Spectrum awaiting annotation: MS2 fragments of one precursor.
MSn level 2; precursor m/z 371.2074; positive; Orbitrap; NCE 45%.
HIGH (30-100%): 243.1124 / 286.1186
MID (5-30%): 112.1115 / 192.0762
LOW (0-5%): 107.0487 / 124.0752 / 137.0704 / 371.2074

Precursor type [M+H]+; M(neutral) = 371.2074 - 1.0073 = 370.2001 Da.
Note: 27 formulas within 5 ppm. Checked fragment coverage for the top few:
C17H30ClF3N2O +0.7 ppm, 96%
C20H26N4O3 -1.0 ppm, 100%
C15H27ClN8O +1.3 ppm, 100%
C13H26N10OS -2.8 ppm, 100%
C15H29F3N4OS -3.5 ppm, 96%
Fragment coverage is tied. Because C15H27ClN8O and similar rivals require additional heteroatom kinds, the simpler C20H26N4O3 is chosen (-1.0 ppm; RDBE 10).
Observed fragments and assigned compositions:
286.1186 C15H16N3O3+, loss of piperidine (C5H11N)
243.1124 C14H15N2O2+, loss of C6H12N2O
192.0762 C9H10N3O2+, loss of C11H17NO
137.0704 C7H9N2O+, loss of C13H18N2O2
112.1115 C7H14N+, loss of C13H13N3O3
Interpreted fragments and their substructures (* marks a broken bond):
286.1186 *CCN1CC2=C(C1=O)C(c1ccc(O)cc1)NC(=O)N2C
192.0762 *CCN1CC2=C(C1=O)C(*)NC(=O)N2C
112.1115 *CCN1CCCCC1
Annotation: CN1C(=O)NC(c2ccc(O)cc2)C2=C1CN(CCN1CCCCC1)C2=O, C20H26N4O3
